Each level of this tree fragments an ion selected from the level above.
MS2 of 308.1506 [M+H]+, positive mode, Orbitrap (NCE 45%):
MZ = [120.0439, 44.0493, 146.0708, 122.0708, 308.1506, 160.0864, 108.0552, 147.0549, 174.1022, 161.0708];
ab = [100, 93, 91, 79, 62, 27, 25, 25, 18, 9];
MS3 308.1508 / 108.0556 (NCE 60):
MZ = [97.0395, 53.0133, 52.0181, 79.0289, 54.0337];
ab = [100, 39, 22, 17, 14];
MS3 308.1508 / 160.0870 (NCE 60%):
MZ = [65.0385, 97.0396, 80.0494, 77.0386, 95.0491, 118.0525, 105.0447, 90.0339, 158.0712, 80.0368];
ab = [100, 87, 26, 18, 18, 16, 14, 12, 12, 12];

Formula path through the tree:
C17H18N5O+, minus C12H12N2O gives C5H6N3+
C17H18N5O+, minus C8H8N2O gives C9H10N3+
MolecularFormula: C17H17N5O. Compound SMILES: n1c(N2CC3CN(c4ncccn4)CC3C2)oc2ccccc12.
